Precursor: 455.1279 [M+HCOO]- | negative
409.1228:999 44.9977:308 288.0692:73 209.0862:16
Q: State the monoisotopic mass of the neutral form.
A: 410.1300
Q: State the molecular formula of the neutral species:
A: C22H22N2O4S
Q: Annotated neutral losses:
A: CH2O2 (formic acid from the adduct) to 409.1228
Q: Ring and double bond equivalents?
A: 13
Q: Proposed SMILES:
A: COc1ccccc1N(C)S(=O)(=O)c1ccc(C(=O)NCc2ccccc2)cc1
Q: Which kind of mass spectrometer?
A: Orbitrap ID-X
Q: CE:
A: NCE 20%
